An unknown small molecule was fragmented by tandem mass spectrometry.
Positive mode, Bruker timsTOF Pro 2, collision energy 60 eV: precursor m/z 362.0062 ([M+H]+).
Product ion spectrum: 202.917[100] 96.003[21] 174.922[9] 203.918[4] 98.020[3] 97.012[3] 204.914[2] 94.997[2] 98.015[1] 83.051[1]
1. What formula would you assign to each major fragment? 202.917 C6H4BrOS+; 174.922 C5H4BrS+; 98.020 C5H6S+; 96.003 C5H4S+
2. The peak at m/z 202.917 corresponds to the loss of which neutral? C7H13NO3
3. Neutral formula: C13H16BrNO4S
4. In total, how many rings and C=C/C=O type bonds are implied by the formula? 6
5. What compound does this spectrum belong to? 2-[4-(3-bromo-4-methylthiophene-2-amido)oxan-4-yl]acetic acid
6. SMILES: Cc1csc(C(=O)NC2(CC(=O)O)CCOCC2)c1Br
